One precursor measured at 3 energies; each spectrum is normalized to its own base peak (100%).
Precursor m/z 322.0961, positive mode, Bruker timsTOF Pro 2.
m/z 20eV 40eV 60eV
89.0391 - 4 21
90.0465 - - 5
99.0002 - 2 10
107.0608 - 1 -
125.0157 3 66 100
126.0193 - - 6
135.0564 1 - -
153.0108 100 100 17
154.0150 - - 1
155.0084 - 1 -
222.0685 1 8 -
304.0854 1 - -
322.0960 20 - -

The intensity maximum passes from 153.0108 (C8H6ClO+) at low energy to 125.0157 (C7H6Cl+) at high energy.
Anyone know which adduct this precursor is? [M+H]+
Top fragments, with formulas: 153.0108 C8H6ClO+; 125.0157 C7H6Cl+; 89.0391 C7H5+
State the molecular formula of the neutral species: C15H16ClN3O3
Any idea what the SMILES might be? Cc1c(Cl)cccc1C(=O)NC1COCC1Oc1cn[nH]c1
